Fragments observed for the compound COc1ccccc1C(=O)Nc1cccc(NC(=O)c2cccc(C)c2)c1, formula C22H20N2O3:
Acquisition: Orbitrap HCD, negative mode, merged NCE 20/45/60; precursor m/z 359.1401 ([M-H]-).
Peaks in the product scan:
359.139 100 C22H19N2O3-
251.082 42 C15H11N2O2-
253.061 10 C14H9N2O3-
133.041 8 C7H5N2O-
159.020 7 C8H3N2O2-
41.998 5 CNO-
103.040 3
